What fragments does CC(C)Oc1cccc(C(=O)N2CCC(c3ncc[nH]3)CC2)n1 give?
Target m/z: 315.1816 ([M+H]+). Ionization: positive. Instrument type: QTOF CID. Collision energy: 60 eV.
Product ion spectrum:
peaks <- data.frame(masses = c(66.0346, 69.0457, 81.0457, 82.0658, 94.0294, 106.0532, 107.0610, 109.0763, 119.0611, 120.0685, 122.0243, 135.0922, 150.1031, 152.1188),
  heights = c(2.3, 3.0, 3.4, 10.7, 100.0, 3.2, 6.2, 2.5, 5.2, 5.2, 4.8, 35.3, 19.4, 34.0))
CCS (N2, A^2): 172.8
